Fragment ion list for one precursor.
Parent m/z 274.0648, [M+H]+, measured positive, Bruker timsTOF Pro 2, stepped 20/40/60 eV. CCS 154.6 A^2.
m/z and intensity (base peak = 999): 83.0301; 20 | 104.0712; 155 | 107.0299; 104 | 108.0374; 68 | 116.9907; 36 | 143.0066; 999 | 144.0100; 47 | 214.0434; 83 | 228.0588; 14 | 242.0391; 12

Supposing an [M+H]+ ion, M works out to 274.0648 - 1.0073 = 273.0575 Da.
Mass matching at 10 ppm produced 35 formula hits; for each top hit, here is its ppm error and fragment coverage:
C12H13ClFNO3 +2.7 ppm, 100%
C11H13FNO4P +3.3 ppm, 100%
C10H9F2N3O4 +5.2 ppm, 98%
C6H11F3N5O2P -10.0 ppm, 99%
Tie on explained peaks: C12H13ClFNO3 vs C11H13FNO4P. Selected C12H13ClFNO3 at +2.7 ppm, RDBE 6.
Interpreting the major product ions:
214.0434 C10H10ClFNO+, loss of C2H4O2
143.0066 C7H5ClF+, loss of C5H9NO3
108.0374 C7H5F+, loss of C5H9ClNO3
107.0299 C7H4F+, loss of C5H10ClNO3
104.0712 C4H10NO2+, loss of C8H4ClFO
Name: methyl (2S)-2-[2-(2-chloro-4-fluorophenyl)acetamido]propanoate; Formula: C12H13ClFNO3; SMILES: COC(=O)C(C)NC(=O)Cc1ccc(F)cc1Cl
